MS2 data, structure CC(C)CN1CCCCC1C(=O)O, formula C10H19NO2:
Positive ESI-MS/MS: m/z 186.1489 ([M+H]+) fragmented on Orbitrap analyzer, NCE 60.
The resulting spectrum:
large, >30%: [84.080]
medium, 5-30%: [41.038 56.049 57.070 140.143]
small, <5%: [55.054]
